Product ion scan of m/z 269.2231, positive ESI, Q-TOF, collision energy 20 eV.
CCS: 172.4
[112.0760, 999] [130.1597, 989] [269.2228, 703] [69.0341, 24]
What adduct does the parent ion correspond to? [M+H]+
Formulas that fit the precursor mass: C15H28N2O2 (+2.8 ppm), C8H25FN8O (+8.5 ppm)
What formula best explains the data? C15H28N2O2
Top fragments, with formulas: 130.1597 C8H20N+; 112.0760 C6H10NO+
Substructures: amide; lactam
Structure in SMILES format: CCCCN(CCCC)C(=O)C1CC(C)CC(=O)N1
So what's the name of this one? (2S,4S)-N,N-dibutyl-4-methyl-6-oxopiperidine-2-carboxamide
